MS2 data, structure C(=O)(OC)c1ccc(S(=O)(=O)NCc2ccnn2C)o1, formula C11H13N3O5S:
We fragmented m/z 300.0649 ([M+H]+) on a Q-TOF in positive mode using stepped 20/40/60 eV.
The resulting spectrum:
| m/z | rel. int. |
|---|---|
| 300.066 | 999 |
| 95.061 | 608 |
| 83.062 | 250 |
| 188.986 | 202 |
| 218.013 | 97 |
| 110.072 | 97 |
| 113.024 | 79 |
